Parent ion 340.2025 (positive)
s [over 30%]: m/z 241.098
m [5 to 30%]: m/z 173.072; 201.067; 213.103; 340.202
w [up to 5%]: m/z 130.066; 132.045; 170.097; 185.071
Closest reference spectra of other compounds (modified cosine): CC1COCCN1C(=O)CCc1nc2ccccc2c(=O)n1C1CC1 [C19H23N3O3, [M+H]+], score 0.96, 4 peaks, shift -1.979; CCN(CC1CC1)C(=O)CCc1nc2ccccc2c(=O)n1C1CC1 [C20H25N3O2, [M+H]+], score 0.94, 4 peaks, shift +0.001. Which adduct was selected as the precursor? [M+H]+. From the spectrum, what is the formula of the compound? C20H25N3O2. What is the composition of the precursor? C20H26N3O2+. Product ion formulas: 241.098 C14H13N2O2+, 201.067 C11H9N2O2+, 173.072 C10H9N2O+. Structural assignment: CN(CC1CCC1)C(=O)CCc1nc2ccccc2c(=O)n1C1CC1. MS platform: Bruker timsTOF Pro 2. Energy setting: 20/40/60 eV combined. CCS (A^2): 185.9.
